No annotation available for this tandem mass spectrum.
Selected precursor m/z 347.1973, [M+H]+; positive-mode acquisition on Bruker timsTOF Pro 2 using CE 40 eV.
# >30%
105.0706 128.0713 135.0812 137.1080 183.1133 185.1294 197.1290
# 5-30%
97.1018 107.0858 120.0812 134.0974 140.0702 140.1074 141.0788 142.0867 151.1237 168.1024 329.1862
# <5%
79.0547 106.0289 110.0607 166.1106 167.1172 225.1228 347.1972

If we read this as [M+H]+, the neutral should be 347.1973 - 1.0073 = 346.1900 Da.
Formula: C19H26N2O4, +2.2 ppm, RDBE 8 (one of 39 candidates at 10 ppm).
Peak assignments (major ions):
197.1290 C10H17N2O2+, loss of C9H10O2
185.1294 C9H17N2O2+, loss of C10H10O2
183.1133 C9H15N2O2+, loss of C10H12O2
151.1237 C9H15N2+, loss of C10H12O4
137.1080 C8H13N2+, loss of C11H14O4
135.0812 C9H11O+, loss of C10H16N2O3
128.0713 C6H10NO2+, loss of C13H17NO2
120.0812 C8H10N+, loss of C11H17NO4
105.0706 C8H9+, loss of C11H18N2O4
Bond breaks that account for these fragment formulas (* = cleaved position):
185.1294 *N1CCC2(CC1)CC(O)CNC2=O
183.1133 *N1CCC2(CC1)CC(O)CNC2=O
135.0812 *COc1cc(C)cc(C)c1
105.0706 *c1cc(C)cc(C)c1
This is 9-[2-(3,5-dimethylphenoxy)acetyl]-4-hydroxy-2,9-diazaspiro[5.5]undecan-1-one (C19H26N2O4): Cc1cc(C)cc(OCC(=O)N2CCC3(CC2)CC(O)CNC3=O)c1
